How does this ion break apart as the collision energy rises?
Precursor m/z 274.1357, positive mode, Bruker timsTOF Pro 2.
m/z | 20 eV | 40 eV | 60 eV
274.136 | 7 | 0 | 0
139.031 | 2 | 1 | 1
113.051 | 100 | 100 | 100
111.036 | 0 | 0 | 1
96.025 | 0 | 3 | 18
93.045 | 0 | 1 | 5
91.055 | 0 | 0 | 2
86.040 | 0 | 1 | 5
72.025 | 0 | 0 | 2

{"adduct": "[M+H]+", "fragments": "113.051 C5H6FN2+; 96.025 C5H3FN+", "formula": "C15H16FN3O", "smiles": "O=C(NCCCc1ccccc1)Nc1ccncc1F"}
